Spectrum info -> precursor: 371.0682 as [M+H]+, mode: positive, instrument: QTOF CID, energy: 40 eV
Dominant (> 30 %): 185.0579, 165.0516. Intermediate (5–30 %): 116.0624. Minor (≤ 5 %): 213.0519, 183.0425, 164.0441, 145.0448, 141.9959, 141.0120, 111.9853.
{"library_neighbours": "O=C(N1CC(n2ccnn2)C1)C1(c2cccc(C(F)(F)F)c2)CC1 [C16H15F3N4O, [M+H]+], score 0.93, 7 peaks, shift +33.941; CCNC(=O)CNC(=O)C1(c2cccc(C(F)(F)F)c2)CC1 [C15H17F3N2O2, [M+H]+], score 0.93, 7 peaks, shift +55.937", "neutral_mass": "370.0599", "formula": "C16H13F3N2O3S", "groups": "carboxylic acid; amide; benzene ring; thiazole; trifluoromethyl", "smiles": "O=C(O)c1csc(CNC(=O)C2(c3cccc(C(F)(F)F)c3)CC2)n1"}
